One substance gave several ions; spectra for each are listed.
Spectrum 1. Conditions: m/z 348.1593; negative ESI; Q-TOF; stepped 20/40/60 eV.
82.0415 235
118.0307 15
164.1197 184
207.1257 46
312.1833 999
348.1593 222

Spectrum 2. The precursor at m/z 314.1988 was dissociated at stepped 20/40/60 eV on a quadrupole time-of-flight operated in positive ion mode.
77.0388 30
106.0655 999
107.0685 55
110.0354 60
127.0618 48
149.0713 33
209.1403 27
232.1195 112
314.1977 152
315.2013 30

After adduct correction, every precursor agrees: 313.1899 from 348.1593 as [M+Cl]-; 313.1915 from 314.1988 as [M+H]+.
formula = C17H23N5O
fragments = from the [M+H]+ precursor, 232.1195 C11H14N5O+, 149.0713 C8H9N2O+, 127.0618 C4H7N4O+, 110.0354 C4H4N3O+, 106.0655 C7H8N+
smiles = O=C(NCCc1ccncc1)Nc1ccnn1C1CCCCC1
name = 3-(1-cyclohexyl-1H-pyrazol-5-yl)-1-[2-(pyridin-4-yl)ethyl]urea
